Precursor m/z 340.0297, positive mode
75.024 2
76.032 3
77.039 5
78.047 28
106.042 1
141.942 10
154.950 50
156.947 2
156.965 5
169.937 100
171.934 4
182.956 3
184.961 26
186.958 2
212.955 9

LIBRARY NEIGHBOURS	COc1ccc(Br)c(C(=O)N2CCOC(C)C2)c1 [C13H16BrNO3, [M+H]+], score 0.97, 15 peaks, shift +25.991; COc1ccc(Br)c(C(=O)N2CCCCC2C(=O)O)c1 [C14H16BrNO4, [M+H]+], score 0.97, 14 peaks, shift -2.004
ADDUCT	[M+H]+
FORMULA	C13H14BrN3O3
FRAGMENTS	212.955 C8H6BrO2+; 184.961 C7H6BrO+; 154.950 C6H4Br+; 141.942 C5H3Br+; 78.047 C6H6+
SMILES	COc1cc(Br)cc(C(=O)N(C)Cc2noc(C)n2)c1
INSTRUMENT	Bruker timsTOF Pro 2
COLLISION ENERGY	60 eV
CCS	169.9
